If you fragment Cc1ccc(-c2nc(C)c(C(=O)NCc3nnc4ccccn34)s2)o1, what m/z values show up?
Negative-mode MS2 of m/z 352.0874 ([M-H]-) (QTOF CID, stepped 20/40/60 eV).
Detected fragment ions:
intense (over 30%): m/z 70.9967, 118.0413, 173.0467, 178.0328, 352.0885
moderate (5 to 30%): m/z 145.0526
CCS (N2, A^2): 190.0
